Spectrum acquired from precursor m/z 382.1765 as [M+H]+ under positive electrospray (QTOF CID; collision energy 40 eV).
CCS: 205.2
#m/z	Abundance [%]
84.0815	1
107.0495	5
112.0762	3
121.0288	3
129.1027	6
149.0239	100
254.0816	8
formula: C21H23N3O4
smiles: NC(=O)C1CCCN(Cc2ccc(NC(=O)c3ccc(C(=O)O)cc3)cc2)C1
